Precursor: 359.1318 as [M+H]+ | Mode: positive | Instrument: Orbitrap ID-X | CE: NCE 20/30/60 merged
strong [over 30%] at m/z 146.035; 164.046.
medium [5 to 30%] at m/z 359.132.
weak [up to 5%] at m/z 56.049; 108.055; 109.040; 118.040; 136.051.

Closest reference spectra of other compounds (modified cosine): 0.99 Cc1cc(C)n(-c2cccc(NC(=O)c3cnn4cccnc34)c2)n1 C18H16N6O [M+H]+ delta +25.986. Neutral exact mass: 358.1241. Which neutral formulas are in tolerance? C18H16F2N4O2 (+1.1 ppm), C13H19F5N4S (-1.5 ppm), C15H20ClF5N2 (+2.8 ppm); 46 CHNOPSFCl formulas within 5 ppm. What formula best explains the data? C18H16F2N4O2. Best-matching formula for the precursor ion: C18H17F2N4O2+. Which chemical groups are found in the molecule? amide, benzene ring, piperidine, pyrazole, pyrimidine, aryl fluoride. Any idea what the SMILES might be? O=C(c1cnn2cccnc12)N1CCC(Oc2ccc(F)cc2F)CC1.
